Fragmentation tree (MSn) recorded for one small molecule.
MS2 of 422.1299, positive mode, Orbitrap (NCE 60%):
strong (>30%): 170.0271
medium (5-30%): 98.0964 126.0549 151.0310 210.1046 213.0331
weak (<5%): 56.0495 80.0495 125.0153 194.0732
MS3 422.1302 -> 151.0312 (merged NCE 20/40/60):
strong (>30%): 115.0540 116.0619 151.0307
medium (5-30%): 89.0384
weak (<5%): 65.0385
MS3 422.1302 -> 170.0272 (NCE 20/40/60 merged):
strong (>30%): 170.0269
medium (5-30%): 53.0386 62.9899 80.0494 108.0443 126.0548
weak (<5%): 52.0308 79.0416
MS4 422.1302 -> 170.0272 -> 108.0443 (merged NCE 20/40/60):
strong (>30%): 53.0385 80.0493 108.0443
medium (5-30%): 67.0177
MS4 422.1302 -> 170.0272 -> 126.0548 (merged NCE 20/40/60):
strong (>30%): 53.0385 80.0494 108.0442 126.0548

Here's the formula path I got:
C20H25ClN3O3S+ -(C11H17N3O3S)-> C9H8Cl+
C20H25ClN3O3S+ -(C13H17ClN2O)-> C7H8NO2S+ -(CH2OS)-> C6H6NO+
C20H25ClN3O3S+ -(C13H17ClN2O)-> C7H8NO2S+ -(CS)-> C6H8NO2+
What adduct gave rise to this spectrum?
[M+H]+
Identify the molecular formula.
C20H24ClN3O3S
Please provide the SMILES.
CC1(c2ccc(Cl)cc2)CCN(C(=O)NCc2ncccc2S(C)(=O)=O)CC1
